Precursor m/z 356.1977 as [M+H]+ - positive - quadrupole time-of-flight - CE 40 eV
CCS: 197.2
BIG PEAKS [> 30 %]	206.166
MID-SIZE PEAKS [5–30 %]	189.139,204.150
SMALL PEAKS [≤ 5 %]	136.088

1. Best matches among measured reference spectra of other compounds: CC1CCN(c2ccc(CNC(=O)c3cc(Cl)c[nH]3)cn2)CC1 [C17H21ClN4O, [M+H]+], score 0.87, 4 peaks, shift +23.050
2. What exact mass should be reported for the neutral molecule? 355.1896
3. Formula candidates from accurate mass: C15H28F3N3OS (-0.3 ppm), C20H25N3O3 (+2.3 ppm), C16H29F3NO2P (+4.6 ppm), C13H30N3O6P (+9.0 ppm), C17H27ClFN5 (-9.8 ppm); 43 CHNOPSFCl formulas within 10 ppm
4. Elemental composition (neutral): C20H25N3O3
5. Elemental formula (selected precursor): C20H26N3O3+
6. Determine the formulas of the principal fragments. 206.166 C12H20N3+, 204.150 C12H18N3+, 189.139 C12H17N2+, 136.088 C7H10N3+
7. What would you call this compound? 2-hydroxy-5-methoxy-N-{[6-(4-methylpiperidin-1-yl)pyridin-3-yl]methyl}benzamide
8. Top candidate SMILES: COc1ccc(O)c(C(=O)NCc2ccc(N3CCC(C)CC3)nc2)c1
